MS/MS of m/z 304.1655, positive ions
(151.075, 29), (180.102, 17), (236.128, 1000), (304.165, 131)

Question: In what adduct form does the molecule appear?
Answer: [M+H]+
Question: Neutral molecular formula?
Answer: C16H21N3O3
Question: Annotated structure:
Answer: COc1ccc(CC(=O)NCCCn2ccnc2)cc1OC
Question: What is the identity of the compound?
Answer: 2-(3,4-dimethoxyphenyl)-N-[3-(1H-imidazol-1-yl)propyl]acetamide
Question: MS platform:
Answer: Orbitrap ID-X
Question: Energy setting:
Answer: NCE 20
